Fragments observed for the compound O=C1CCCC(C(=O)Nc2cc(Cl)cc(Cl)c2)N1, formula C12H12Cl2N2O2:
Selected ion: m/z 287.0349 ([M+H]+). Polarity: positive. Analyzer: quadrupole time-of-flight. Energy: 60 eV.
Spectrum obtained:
164.027 <5> C9H7ClN+
160.090 <4>
157.076 <6>
130.066 <4>
127.018 <6>
103.056 <3>
100.006 <5>
98.061 <100> C5H8NO+
70.065 <79> C4H8N+
67.040 <6> C4H5N+
